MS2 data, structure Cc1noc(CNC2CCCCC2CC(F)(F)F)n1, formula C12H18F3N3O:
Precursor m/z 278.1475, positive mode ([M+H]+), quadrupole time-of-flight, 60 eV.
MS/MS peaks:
73.0454 / 0.58 (C4H6F+), 77.0203 / 0.54 (C3H3F2+), 79.0547 / 0.68 (C6H7+), 81.0703 / 1.00 (C6H9+), 83.0297 / 0.64 (C5H4F+), 97.0452 / 0.72 (C6H6F+), 103.0359 / 0.98 (C5H5F2+), 123.0420 / 0.65 (C5H6F3+)
